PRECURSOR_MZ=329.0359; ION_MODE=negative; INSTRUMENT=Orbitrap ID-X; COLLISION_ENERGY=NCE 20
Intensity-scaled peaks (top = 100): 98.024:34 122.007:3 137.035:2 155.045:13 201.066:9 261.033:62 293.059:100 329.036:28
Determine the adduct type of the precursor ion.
[M-H]-
What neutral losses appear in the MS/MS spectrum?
ClH (hydrogen chloride) to 293.059
Assigned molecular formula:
C13H15ClN2O4S
SMILES:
COC(CNC(=O)CN1C(=O)CCC1=O)c1ccc(Cl)s1
